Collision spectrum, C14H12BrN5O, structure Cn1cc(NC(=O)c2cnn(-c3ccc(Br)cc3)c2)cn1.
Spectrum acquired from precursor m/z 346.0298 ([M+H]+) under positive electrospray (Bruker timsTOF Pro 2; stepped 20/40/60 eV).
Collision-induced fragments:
- 115.042 <18>
- 142.053 <83> = C9H6N2+
- 144.069 <5> = C9H8N2+
- 154.950 <8> = C6H4Br+
- 170.048 <36> = C8H4N5+
- 222.983 <7>
- 224.985 <6>
- 248.966 <100> = C10H6BrN2O+
- 346.030 <79> = C14H13BrN5O+
Ion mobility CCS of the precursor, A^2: 183.8
